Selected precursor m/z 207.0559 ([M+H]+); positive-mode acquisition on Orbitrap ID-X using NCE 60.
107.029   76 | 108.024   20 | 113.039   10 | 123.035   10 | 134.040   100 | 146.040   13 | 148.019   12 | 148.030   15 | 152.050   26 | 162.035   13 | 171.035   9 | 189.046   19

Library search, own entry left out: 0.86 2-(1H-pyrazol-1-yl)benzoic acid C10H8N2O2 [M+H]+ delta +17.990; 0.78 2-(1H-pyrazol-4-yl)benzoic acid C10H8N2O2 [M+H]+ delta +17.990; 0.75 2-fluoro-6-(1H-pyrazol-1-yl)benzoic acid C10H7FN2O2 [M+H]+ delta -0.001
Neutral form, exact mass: 206.0492
Based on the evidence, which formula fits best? C10H7FN2O2
Can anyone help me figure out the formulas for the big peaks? 189.046 C10H6FN2O+; 171.035 C10H4FN2+; 146.040 C9H5FN+; 113.039 C6H6FO+; 107.029 C7H4F+
SMILES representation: O=C(O)c1cc(F)ccc1-n1cccn1
Any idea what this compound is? 5-FLUORO-2-(1H-PYRAZOL-1-YL)BENZOIC ACID
